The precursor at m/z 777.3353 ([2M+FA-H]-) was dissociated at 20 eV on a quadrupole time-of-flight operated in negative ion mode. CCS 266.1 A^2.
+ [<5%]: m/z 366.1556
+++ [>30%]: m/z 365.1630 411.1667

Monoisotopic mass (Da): 366.1692. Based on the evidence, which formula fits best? C20H22N4O3. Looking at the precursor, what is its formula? C41H45N8O8-. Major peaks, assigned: 365.1630 C20H21N4O3-.
